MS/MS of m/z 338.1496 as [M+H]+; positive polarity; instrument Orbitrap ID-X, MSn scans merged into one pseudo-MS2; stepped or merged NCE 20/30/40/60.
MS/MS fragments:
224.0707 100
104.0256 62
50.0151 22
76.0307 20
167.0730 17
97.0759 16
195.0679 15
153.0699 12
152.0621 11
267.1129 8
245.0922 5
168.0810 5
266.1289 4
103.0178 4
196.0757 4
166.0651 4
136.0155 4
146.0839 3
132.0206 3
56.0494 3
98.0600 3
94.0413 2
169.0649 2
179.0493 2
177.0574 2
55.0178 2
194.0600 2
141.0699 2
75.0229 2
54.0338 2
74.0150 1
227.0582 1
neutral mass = 337.1426
precursor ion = C19H20N3O3+
fragments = 267.1129 C16H15N2O2+; 224.0707 C14H10NO2+; 195.0679 C13H9NO+; 167.0730 C12H9N+; 104.0256 C7H4O+; 97.0759 C5H9N2+; 76.0307 C6H4+; 50.0151 C4H2+
formula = C19H19N3O3
rdbe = 12
groups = amide, lactam, benzene ring
smiles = c1ccc(NC(=O)c2ccc(C(=O)N3CCNC(=O)CC3)cc2)cc1
